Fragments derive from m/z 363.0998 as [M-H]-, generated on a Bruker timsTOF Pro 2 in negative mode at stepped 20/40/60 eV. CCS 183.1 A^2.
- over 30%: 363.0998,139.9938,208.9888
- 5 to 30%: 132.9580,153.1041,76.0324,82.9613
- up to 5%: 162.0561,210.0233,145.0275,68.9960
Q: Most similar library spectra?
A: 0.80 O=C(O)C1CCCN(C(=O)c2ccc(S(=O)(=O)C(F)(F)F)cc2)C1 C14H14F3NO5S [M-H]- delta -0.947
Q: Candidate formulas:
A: C10H25N2O8PS (+0.4 ppm), C15H19F3N2O3S (+0.6 ppm), C17H20N2O5S (-6.1 ppm), C18H15F3N2O3 (+9.9 ppm); 126 CHNOPSFCl formulas within 10 ppm
Q: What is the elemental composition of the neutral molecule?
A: C15H19F3N2O3S
Q: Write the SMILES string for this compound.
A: CC(N)C1CCCCN1C(=O)c1ccc(S(=O)(=O)C(F)(F)F)cc1
